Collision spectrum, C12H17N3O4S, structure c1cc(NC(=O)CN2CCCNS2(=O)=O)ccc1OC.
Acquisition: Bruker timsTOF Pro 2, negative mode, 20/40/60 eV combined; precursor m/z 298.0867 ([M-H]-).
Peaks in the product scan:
masses = { 298.087,283.063,234.125,219.101,134.025,107.038,106.030,78.035 };
heights = { 57,4,100,18,68,46,10,6 };
assignment = ["C12H16N3O4S-","C11H13N3O4S-","C12H16N3O2-","C11H13N3O2-","C7H4NO2-","C6H5NO-","C6H4NO-","C5H4N-"]
